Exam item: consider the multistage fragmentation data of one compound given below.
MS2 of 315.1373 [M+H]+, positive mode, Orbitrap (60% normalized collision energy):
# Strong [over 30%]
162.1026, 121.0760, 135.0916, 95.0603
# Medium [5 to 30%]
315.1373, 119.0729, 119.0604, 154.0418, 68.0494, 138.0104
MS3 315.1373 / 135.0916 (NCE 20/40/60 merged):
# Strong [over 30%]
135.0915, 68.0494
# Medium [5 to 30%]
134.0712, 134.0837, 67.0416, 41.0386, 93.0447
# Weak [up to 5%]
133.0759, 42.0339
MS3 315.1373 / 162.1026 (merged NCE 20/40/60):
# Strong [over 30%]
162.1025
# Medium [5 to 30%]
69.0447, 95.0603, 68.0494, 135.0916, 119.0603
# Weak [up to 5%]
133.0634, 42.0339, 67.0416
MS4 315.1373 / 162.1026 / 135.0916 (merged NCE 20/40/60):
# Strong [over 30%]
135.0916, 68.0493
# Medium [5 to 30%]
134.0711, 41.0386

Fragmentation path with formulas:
C17H20ClN4+, minus C8H8ClN gives C9H12N3+, minus CHN gives C8H11N2+
From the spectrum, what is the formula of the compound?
C17H19ClN4
Compound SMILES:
Clc1ccc(N2CCN(c3ccnc(C4CC4)n3)CC2)cc1
